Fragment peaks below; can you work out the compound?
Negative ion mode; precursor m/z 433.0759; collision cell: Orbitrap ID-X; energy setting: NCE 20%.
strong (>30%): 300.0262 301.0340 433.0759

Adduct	[M-H]-
Formula	C20H18O11
Smiles	Oc1cc(O)cc2oc(-c3ccc(O)c(O)c3)c(OC3OC(CO)C(O)C3O)c(=O)c12
Name	Avicularin
Reported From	Psidium guajava, Polygonum aviculare, Malus pumila and 61 more
